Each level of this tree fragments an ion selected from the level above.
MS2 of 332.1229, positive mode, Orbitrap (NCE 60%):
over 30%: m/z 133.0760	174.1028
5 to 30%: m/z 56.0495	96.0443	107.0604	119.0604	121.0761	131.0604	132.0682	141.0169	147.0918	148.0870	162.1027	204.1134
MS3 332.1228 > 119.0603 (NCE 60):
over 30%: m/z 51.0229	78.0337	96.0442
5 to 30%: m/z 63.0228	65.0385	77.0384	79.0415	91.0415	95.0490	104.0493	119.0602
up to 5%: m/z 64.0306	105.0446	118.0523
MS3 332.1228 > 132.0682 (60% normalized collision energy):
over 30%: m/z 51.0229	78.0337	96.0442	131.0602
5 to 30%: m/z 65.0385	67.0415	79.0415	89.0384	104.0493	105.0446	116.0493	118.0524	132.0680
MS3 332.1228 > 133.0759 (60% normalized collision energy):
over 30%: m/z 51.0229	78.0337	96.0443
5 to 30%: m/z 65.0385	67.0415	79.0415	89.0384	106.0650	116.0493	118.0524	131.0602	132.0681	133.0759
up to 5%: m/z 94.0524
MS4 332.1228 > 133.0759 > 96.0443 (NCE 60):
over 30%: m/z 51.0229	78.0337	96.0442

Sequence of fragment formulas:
C17H19FN3OS+ -(C10H12FNOS)-> C7H7N2+
C17H19FN3OS+ -(C9H11FNOS)-> C8H8N2+
C17H19FN3OS+ -(C9H10FNOS)-> C8H9N2+
Note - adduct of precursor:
[M+H]+
What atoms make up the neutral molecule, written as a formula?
C17H18FN3OS
Compound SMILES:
CN(C(=O)CSc1ccc(F)cc1)C1CN(c2ccccn2)C1
